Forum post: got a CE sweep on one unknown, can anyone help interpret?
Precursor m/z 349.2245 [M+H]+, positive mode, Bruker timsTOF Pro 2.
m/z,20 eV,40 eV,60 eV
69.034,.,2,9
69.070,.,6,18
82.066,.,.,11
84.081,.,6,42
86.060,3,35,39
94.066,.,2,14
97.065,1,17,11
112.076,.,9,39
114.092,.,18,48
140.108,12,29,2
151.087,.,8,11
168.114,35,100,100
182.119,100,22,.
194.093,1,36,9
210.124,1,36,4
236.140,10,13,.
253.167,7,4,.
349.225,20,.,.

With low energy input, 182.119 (C10H16NO2+) is the prominent product ion; with high energy input, 168.114 (C8H14N3O+) is.
Assigned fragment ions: 236.140 C12H18N3O2+; 210.124 C10H16N3O2+; 194.093 C9H12N3O2+; 182.119 C10H16NO2+; 168.114 C8H14N3O+; 151.087 C8H11N2O+; 140.108 C8H14NO+; 114.092 C6H12NO+
Molecular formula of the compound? C18H28N4O3
Output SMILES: c1(C)noc(C2CCN(C(=O)CC(C)NC(=O)C3CCCC3)CC2)n1
